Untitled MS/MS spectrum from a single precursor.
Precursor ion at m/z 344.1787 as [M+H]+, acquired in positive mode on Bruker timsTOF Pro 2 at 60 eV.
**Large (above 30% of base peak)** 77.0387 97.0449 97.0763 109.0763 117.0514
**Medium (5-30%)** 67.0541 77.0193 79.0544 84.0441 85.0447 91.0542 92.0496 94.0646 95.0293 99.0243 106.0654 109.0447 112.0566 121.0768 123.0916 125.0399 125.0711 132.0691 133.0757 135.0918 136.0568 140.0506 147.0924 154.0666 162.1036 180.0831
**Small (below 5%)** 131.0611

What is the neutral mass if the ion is [M+H]+? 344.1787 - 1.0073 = 343.1714 Da.
formula_candidates=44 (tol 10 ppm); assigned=C16H23F2N3O3; error=+2.0 ppm; rdbe=6
The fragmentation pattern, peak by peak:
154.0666 C8H9FNO+, loss of C8H15FN2O2
133.0757 C8H9N2+, loss of C8H15F2NO3
125.0399 C7H6FO+, loss of C9H18FN3O2
117.0514 C6H7F2+, loss of C10H17N3O3
109.0763 C6H9N2+, loss of C10H15F2NO3
106.0654 C7H8N+, loss of C9H16F2N2O3
97.0763 C5H9N2+, loss of C11H15F2NO3
97.0449 C6H6F+, loss of C10H18FN3O3
95.0293 C6H4F+, loss of C10H20FN3O3
Substructure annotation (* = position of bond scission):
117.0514 *C(F)(F)C1(*)CCCC1
109.0763 *C(*)c1cnn(C)c1C
97.0763 *c1cnn(C)c1C
Correct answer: Cc1c(C2OCCC2NC(=O)C(F)(F)C2(O)CCCC2)cnn1C with formula C16H23F2N3O3
Isomeric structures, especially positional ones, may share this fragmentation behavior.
